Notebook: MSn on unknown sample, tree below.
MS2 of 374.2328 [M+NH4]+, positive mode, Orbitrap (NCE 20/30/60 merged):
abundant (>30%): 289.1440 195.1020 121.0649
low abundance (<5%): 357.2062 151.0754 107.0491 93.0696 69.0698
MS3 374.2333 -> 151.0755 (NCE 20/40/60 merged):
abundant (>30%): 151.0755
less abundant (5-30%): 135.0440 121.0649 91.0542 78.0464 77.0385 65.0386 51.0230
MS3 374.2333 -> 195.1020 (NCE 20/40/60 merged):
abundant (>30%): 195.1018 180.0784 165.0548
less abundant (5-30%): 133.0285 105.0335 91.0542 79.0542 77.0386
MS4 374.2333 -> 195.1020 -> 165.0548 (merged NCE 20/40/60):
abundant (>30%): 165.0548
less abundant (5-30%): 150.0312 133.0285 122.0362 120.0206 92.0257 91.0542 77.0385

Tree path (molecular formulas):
C22H32NO4+ -(C13H21NO2)-> C9H11O2+
C22H32NO4+ -(C11H17NO)-> C11H15O3+ -(C2H6)-> C9H9O3+
Q: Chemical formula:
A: C22H28O4
Q: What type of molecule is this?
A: Phenylpropanoids and polyketides > Stilbenes
Q: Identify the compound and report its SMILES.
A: COc1cc(CCc2ccc(OCC=C(C)C)cc2)cc(OC)c1OC
